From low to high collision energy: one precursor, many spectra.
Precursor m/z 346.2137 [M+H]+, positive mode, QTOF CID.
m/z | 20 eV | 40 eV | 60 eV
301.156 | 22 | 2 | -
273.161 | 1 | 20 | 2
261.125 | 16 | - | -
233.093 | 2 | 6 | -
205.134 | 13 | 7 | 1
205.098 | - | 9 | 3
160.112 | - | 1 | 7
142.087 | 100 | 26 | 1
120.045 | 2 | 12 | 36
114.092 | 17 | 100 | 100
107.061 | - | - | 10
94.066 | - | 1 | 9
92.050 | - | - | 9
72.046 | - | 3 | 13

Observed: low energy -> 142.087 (C7H12NO2+) base peak; high energy -> 114.092 (C6H12NO+) base peak.
1. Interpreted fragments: 301.156 C17H21N2O3+; 273.161 C16H21N2O2+; 261.125 C14H17N2O3+; 205.134 C12H17N2O+; 142.087 C7H12NO2+; 120.045 C7H6NO+; 114.092 C6H12NO+; 107.061 C6H7N2+
2. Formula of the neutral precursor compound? C19H27N3O3
3. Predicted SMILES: CCNC(=O)CCCC(=O)Nc1ccc(C(=O)NC2CCCC2)cc1
4. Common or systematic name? N'-[4-(cyclopentylcarbamoyl)phenyl]-N-ethylpentanediamide
